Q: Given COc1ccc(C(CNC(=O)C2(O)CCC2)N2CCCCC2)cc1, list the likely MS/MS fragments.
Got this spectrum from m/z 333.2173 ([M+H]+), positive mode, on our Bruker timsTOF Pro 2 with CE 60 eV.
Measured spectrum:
118.065;1000 | 121.065;883 | 150.092;746 | 91.054;466 | 135.068;453 | 119.073;343 | 108.057;195 | 123.081;172 | 133.065;171 | 86.096;161 | 134.062;157 | 118.042;157 | 103.054;122 | 77.038;116 | 117.058;112 | 105.070;97 | 71.049;73 | 90.047;58
